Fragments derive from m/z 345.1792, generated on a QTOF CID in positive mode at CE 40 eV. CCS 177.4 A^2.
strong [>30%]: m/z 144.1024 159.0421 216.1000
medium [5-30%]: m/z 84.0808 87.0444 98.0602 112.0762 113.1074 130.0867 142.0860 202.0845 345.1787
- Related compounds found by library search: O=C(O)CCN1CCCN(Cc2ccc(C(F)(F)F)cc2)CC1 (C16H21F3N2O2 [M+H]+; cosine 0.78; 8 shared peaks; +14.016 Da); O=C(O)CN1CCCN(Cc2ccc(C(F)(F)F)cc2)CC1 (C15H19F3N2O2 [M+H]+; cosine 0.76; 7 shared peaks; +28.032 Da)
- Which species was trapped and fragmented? [M+H]+
- Neutral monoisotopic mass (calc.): 344.1712
- Determine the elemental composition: C17H23F3N2O2
- What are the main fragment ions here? 216.1000 C11H13F3N+; 202.0845 C10H11F3N+; 159.0421 C8H6F3+; 144.1024 C7H14NO2+; 130.0867 C6H12NO2+; 113.1074 C6H13N2+; 112.0762 C6H10NO+; 87.0444 C4H7O2+
- Tentative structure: O=C(O)CCCN1CCCN(Cc2ccc(C(F)(F)F)cc2)CC1
